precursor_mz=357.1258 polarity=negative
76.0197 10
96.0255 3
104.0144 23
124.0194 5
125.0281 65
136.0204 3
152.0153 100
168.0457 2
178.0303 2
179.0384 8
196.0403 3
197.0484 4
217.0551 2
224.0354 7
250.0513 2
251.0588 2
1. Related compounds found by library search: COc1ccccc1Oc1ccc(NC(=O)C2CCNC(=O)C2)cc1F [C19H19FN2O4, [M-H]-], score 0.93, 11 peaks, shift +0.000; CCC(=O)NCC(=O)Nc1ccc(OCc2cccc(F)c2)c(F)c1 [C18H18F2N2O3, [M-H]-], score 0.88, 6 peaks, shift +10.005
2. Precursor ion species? [M-H]-
3. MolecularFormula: C19H19FN2O4
4. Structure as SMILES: COc1ccccc1Oc1ccc(NC(=O)C2CCC(=O)NC2)cc1F
5. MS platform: Bruker timsTOF Pro 2
6. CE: 60 eV
7. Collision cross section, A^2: 193.3
